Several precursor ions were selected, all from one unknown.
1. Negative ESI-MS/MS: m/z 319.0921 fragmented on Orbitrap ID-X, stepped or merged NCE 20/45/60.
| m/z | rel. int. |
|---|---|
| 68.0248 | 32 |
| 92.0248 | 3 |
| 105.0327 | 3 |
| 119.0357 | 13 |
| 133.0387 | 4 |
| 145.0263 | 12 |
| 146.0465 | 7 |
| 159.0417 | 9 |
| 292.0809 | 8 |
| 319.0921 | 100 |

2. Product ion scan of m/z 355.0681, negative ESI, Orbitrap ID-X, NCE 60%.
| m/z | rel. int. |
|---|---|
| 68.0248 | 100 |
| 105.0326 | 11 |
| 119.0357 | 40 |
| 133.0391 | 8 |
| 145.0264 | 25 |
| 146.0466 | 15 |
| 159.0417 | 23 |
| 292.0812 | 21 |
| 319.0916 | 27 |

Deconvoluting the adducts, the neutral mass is 320.0994 from 319.0921 as [M-H]-, 320.0987 from 355.0681 as [M+Cl]-.
Deduce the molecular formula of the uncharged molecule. C14H11F3N6. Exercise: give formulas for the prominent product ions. from the [M-H]- precursor, 159.0417 C6H3N6-, 146.0465 C6H4N5-, 92.0248 C4H2N3-, 68.0248 C2H2N3-. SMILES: FC(F)(F)c1cccc(CNc2cc(-n3cncn3)ncn2)c1. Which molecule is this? 6-(1H-1,2,4-triazol-1-yl)-N-{[3-(trifluoromethyl)phenyl]methyl}pyrimidin-4-amine.
